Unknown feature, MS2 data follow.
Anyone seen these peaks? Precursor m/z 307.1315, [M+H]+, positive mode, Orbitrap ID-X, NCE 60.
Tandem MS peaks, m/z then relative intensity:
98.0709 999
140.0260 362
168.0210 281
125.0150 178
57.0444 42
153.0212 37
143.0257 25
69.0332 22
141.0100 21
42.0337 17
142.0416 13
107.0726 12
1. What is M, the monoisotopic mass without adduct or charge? 306.1247
2. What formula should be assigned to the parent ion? C15H20ClN4O+
3. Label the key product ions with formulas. 168.0210 C8H7ClNO+, 140.0260 C7H7ClN+, 125.0150 C7H6Cl+, 98.0709 C4H8N3+
4. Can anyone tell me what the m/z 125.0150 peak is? C7H6Cl+
5. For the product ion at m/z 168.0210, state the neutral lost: C7H13N3
6. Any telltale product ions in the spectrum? 125.0150 = chlorobenzyl
7. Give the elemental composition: C15H19ClN4O
8. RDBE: 8
9. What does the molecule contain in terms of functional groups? amide; benzene ring; aryl chloride
10. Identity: N-(5-chloro-2-methylphenyl)-3-(3,5-dimethyl-1H-1,2,4-triazol-1-yl)butanamide
11. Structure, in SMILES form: Cc1nc(C)n(C(C)CC(=O)Nc2cc(Cl)ccc2C)n1
